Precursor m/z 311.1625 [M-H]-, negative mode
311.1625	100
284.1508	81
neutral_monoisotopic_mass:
312.1699
Q: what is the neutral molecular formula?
C16H20N6O
Q: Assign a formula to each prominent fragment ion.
284.1508 C15H18N5O-
So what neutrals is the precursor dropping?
CHN (hydrogen cyanide) to 284.1508
Translate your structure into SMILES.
C1CC1C(=O)Nc1cnn(-c2ncncc2N2CCCCC2)c1
Structure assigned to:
N-{1-[5-(PIPERIDIN-1-YL)PYRIMIDIN-4-YL]-1H-PYRAZOL-4-YL}CYCLOPROPANECARBOXAMIDE
Instrument:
Orbitrap ID-X
Which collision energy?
NCE 30
